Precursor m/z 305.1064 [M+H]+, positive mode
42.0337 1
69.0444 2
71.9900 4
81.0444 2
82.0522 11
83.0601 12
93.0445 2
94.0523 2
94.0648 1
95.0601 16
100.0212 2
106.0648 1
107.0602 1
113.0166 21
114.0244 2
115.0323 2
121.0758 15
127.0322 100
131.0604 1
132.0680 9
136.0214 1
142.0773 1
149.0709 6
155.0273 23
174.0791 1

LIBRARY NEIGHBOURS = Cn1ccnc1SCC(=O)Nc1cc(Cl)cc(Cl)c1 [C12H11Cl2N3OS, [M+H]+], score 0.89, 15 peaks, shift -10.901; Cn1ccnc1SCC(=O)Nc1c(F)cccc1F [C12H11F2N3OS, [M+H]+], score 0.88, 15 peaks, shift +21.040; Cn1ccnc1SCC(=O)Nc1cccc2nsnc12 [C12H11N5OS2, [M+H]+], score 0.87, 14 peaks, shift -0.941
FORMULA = C14H16N4O2S
PRECURSOR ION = C14H17N4O2S+
NAME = N-[4-(acetylamino)phenyl]-2-[(1-methyl-1H-imidazol-2-yl)sulfanyl]acetamide
SMILES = CC(=O)Nc1ccc(NC(=O)CSc2nccn2C)cc1
INSTRUMENT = Orbitrap ID-X
COLLISION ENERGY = NCE 60
